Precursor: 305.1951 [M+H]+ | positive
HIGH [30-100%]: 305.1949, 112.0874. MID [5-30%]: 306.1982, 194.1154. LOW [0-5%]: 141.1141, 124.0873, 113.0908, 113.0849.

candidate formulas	C14H23F3N4 (+1.1 ppm), C9H21FN10O (-1.8 ppm), C12H20N10 (+1.9 ppm), C16H29FO2S (+2.0 ppm); 13 CHNOPSFCl formulas within 10 ppm
formula	C14H23F3N4
fragments	194.1154 C9H15F3N+; 112.0874 C5H10N3+
groups	secondary amine, trifluoromethyl
smiles	C(C1CCCCC1NCc1nnc(CC)n1C)C(F)(F)F
instrument	Bruker timsTOF Pro 2
collision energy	20 eV
ccs	168.1
